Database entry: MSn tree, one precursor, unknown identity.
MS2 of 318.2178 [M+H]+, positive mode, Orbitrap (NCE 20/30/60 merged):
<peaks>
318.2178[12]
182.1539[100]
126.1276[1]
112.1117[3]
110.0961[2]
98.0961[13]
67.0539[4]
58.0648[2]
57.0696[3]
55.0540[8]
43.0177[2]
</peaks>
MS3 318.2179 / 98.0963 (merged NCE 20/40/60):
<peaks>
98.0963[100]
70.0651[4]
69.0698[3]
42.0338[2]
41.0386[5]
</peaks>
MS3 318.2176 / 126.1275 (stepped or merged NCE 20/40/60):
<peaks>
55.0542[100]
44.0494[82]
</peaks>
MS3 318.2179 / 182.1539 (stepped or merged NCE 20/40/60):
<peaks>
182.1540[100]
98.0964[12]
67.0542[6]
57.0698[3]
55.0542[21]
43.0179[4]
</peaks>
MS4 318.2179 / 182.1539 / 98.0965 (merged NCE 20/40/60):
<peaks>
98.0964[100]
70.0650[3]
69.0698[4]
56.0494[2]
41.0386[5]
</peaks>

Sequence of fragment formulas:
C18H28N3O2+, minus C12H16N2O2 gives C6H12N+
C18H28N3O2+, minus C10H12N2O2 gives C8H16N+
C18H28N3O2+, minus C7H8N2O gives C11H20NO+, minus C5H8O gives C6H12N+
FORMULA: C18H27N3O2
SMILES: c1(C2CC2)cc(OCC2CCN(CC3CCOC3)CC2)ncn1
